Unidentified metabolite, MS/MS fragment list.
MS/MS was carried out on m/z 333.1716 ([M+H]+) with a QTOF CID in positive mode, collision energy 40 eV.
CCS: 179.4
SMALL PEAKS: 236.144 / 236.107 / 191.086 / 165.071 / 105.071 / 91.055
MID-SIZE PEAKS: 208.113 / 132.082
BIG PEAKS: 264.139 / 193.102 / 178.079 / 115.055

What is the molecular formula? C20H20N4O. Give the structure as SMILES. O=C(CCn1cncn1)N1Cc2ccccc2C(c2ccccc2)C1.
